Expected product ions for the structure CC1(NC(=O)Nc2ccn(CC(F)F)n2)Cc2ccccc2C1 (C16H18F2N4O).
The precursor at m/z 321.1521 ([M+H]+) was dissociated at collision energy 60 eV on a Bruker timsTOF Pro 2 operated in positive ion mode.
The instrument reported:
dominant, 30-100%: m/z 91.055 / 154.042 / 174.048 / 131.086
intermediate, 5-30%: m/z 116.063 / 129.071 / 126.047 / 115.055
